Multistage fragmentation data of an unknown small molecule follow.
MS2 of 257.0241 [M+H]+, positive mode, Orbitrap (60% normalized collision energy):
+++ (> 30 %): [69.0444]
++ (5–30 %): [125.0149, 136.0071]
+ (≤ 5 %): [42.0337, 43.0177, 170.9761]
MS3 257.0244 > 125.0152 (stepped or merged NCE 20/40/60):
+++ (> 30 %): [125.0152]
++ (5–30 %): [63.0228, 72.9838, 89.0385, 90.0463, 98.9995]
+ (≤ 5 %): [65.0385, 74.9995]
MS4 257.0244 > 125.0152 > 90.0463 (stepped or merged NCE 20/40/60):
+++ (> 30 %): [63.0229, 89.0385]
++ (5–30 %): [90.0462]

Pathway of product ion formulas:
C11H11Cl2N2O+ -(C4H5ClN2O)-> C7H6Cl+ -(Cl)-> C7H6+
1. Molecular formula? C11H10Cl2N2O
2. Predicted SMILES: c1cc(C(O)Cn2ccnc2)c(Cl)cc1Cl
